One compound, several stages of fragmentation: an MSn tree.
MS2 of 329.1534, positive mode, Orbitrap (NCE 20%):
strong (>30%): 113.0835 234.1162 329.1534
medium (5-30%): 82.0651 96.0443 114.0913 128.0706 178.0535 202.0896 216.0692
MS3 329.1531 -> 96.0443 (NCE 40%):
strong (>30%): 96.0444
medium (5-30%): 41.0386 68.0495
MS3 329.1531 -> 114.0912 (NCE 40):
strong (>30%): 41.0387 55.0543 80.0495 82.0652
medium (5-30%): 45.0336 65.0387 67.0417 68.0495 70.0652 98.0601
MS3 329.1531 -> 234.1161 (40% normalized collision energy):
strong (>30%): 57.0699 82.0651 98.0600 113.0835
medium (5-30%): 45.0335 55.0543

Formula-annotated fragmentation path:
C15H25N2O4S+ -(C10H19NO3S)-> C5H6NO+
C15H25N2O4S+ -(C9H13NO3S)-> C6H12NO+
C15H25N2O4S+ -(C5H5NO)-> C10H20NO3S+
What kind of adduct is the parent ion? [M+H]+
What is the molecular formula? C15H24N2O4S
Give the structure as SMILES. COC1CC(COc2cccnc2)N(S(=O)(=O)CC(C)C)C1
